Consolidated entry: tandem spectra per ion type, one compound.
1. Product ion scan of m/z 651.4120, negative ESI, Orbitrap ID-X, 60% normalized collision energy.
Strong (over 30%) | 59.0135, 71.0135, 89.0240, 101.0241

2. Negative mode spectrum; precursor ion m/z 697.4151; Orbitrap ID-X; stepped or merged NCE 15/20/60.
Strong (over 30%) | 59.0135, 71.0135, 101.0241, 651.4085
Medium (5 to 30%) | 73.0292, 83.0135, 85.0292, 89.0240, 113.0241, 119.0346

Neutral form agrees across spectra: 652.4193 from 651.4120 as [M-H]-, 652.4169 from 697.4151 as [M+HCOO]-.
Q: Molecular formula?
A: C36H60O10
Q: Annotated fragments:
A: from the [M+HCOO]- precursor, 651.4085 C36H59O10-, 101.0241 C4H5O3-, 89.0240 C3H5O3-, 71.0135 C3H3O2-, 59.0135 C2H3O2-
Q: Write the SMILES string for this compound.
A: CC(O)(C(=O)O)C1CCC2(C)C1CCC1(C)C2CCC2C3(C)CCC(O)C(C)(COC4OC(CO)C(O)C(O)C4O)C3CCC21C
Q: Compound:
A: Fumihopaside A
Q: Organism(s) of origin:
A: Aspergillus fumigatus
